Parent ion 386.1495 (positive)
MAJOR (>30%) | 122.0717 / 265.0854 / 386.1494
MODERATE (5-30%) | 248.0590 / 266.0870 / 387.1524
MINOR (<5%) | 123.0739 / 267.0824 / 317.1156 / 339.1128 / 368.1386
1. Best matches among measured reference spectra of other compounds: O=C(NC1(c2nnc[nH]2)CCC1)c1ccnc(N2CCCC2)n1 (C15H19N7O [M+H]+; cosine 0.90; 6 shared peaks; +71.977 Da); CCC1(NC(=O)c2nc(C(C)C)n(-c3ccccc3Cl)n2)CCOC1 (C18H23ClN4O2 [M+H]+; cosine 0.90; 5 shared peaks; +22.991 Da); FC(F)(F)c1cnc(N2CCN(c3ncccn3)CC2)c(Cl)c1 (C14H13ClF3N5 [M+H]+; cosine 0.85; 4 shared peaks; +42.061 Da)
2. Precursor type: [M+H]+
3. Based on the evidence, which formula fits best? C18H20ClN7O
4. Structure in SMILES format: CCCc1nc(C(=O)NC2(c3nnc[nH]3)CCC2)nn1-c1ccccc1Cl
5. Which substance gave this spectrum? 1-(2-chlorophenyl)-5-propyl-N-[1-(4H-1,2,4-triazol-3-yl)cyclobutyl]-1H-1,2,4-triazole-3-carboxamide
6. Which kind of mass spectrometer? Bruker timsTOF Pro 2
7. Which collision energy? 20 eV
8. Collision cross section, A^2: 198.2
